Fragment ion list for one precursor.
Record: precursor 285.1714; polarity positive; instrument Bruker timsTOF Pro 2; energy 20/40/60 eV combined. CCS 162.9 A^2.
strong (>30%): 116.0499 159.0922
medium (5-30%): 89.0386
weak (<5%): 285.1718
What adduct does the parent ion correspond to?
[M+H]+
Write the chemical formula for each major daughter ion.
159.0922 C10H11N2+; 116.0499 C8H6N+; 89.0386 C7H5+
Give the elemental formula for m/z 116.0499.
C8H6N+
Molecular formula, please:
C16H20N4O
Rings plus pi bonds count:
9
State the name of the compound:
3-({[(5-tert-butyl-1,3,4-oxadiazol-2-yl)methyl](methyl)amino}methyl)benzonitrile
Structure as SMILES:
CN(Cc1cccc(C#N)c1)Cc1nnc(C(C)(C)C)o1
